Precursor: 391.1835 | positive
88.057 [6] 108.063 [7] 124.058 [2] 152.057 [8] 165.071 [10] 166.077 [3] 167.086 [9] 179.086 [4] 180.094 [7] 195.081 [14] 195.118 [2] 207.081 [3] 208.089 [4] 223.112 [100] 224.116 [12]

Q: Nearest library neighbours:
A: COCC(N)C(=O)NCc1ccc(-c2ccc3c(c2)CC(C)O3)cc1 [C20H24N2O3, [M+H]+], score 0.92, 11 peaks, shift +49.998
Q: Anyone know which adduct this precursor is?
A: [M+H]+
Q: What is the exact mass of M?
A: 390.1755
Q: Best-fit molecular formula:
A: C21H24F2N2O3
Q: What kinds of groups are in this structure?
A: alcohol; urea; benzene ring
Q: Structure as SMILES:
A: CC1Cc2cc(-c3ccc(CNC(=O)N(CCO)CC(F)F)cc3)ccc2O1
Q: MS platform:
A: Bruker timsTOF Pro 2
Q: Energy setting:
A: 60 eV
Q: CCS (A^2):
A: 204.6
